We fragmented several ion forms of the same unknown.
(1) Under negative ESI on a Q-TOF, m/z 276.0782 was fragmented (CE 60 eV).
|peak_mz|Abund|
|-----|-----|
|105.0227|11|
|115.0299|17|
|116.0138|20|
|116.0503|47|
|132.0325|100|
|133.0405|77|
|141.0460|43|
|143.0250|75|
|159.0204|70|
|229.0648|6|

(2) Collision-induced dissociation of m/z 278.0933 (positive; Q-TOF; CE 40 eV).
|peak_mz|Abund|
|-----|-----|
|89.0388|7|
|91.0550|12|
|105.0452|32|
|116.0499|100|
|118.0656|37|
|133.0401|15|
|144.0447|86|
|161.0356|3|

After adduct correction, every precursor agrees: 277.0855 from 276.0782 as [M-H]-; 277.0860 from 278.0933 as [M+H]+.
What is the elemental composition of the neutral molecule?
C16H11N3O2
Product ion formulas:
from the [M+H]+ precursor, 144.0447 C9H6NO+, 133.0401 C7H5N2O+, 118.0656 C8H8N+, 116.0499 C8H6N+, 105.0452 C6H5N2+
What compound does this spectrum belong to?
N-(5-cyano-2-hydroxyphenyl)-1H-indole-5-carboxamide
What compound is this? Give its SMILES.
N#Cc1ccc(O)c(NC(=O)c2ccc3[nH]ccc3c2)c1
